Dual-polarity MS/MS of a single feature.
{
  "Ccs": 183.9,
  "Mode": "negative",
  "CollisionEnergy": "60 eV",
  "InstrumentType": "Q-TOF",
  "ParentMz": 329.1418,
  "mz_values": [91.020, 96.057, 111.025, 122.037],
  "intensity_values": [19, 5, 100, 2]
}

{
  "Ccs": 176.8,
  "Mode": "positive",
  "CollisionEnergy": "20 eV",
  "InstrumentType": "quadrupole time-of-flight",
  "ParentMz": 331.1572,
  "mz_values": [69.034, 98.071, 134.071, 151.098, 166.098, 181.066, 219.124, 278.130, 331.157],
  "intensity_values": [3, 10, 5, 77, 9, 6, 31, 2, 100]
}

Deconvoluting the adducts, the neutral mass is 330.1491 from 329.1418 as [M-H]-; 330.1499 from 331.1572 as [M+H]+.
Assigned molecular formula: C17H19FN4O2
Interpreted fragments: from the [M-H]- precursor, 111.025 C6H4FO-, 96.057 C4H6N3-
In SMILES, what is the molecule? Cc1cc(NC(=O)CCCOc2cccc(F)c2)n(CCC#N)n1
